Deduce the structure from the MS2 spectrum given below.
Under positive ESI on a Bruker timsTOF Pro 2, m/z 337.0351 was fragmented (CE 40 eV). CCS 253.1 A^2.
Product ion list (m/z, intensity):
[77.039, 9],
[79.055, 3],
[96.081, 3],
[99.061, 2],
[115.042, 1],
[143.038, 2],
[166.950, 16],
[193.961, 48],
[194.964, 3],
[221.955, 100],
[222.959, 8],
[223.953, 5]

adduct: [M+H]+
formula: C15H14BrFN2O
smiles: C1(C2(F)CN(C(=O)c3cc4ccc(Br)cc4[nH]3)C2)CC1
